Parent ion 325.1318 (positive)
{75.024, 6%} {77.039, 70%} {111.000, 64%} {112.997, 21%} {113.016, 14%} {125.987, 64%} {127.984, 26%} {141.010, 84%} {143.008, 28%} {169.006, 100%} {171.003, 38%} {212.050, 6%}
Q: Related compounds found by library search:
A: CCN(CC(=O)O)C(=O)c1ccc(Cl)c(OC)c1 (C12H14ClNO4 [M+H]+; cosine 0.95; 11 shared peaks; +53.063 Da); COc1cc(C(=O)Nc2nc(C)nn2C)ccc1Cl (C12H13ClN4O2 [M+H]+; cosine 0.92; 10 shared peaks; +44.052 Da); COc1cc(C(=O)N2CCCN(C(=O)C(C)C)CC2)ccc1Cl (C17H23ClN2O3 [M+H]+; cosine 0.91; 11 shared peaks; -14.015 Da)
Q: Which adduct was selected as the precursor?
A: [M+H]+
Q: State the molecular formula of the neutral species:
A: C16H21ClN2O3
Q: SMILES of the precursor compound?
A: COc1cc(C(=O)N2CCNC(=O)C2CC(C)C)ccc1Cl
Q: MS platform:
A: Bruker timsTOF Pro 2
Q: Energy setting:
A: 60 eV
Q: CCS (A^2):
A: 180.4
